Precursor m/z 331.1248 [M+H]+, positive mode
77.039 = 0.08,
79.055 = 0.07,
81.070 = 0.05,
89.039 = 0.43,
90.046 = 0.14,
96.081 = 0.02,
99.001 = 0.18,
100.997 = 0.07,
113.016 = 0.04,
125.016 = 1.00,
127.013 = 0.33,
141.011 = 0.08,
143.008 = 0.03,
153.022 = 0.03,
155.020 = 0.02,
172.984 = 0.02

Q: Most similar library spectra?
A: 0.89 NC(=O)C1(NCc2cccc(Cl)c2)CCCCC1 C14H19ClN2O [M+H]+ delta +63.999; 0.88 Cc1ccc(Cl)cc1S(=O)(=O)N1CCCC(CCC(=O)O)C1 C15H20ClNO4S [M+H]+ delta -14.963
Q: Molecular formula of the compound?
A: C15H23ClN2O2S
Q: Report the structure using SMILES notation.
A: Cc1ccc(S(=O)(=O)NCC2(N(C)C)CCCC2)c(Cl)c1
Q: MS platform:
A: Bruker timsTOF Pro 2
Q: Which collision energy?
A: 60 eV
Q: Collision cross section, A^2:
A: 174.1
